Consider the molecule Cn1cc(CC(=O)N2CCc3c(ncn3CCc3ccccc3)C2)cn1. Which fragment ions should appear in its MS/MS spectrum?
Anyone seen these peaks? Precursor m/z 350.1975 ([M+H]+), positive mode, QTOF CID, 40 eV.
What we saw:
strong (>30%): 105.071 [C8H9+] 228.150 [C14H18N3+]
medium (5-30%): 79.055 [C6H7+] 95.061 [C5H7N2+] 103.055 [C8H7+] 199.124 [C13H15N2+] 350.197 [C20H24N5O+]
CCS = 180.1
